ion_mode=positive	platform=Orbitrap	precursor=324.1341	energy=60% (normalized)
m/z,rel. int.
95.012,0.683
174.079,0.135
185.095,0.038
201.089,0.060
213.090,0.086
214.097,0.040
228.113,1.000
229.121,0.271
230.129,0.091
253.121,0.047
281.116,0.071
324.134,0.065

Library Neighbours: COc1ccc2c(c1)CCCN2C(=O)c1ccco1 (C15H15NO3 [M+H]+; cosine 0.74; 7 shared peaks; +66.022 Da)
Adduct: [M+H]+
Formula: C18H17N3O3
Precursor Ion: C18H18N3O3+
Fragments: 230.129 C13H16N3O+, 228.113 C13H14N3O+, 213.090 C12H11N3O+, 174.079 C10H10N2O+, 95.012 C5H3O2+
Rdbe: 12
Smiles: COc1cccc(-c2cn3c(n2)N(C(=O)c2ccco2)CCC3)c1
Name: 8-(FURAN-2-CARBONYL)-2-(3-METHOXYPHENYL)-5H,6H,7H,8H-IMIDAZO[1,2-A]PYRIMIDINE
